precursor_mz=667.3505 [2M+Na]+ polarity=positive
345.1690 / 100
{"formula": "C19H22N4O", "fragments": "345.1690 C19H22N4NaO+", "instrument": "Bruker timsTOF Pro 2", "collision_energy": "20 eV", "ccs": "252.6"}
